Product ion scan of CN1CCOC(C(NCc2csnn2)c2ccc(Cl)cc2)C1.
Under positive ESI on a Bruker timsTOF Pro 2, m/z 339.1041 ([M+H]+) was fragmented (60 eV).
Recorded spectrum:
125.0158;100
99.0686;79
98.0609;34
70.9959;28
84.0455;17
71.0738;12
102.0469;10
82.0661;9
Collision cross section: 177.2
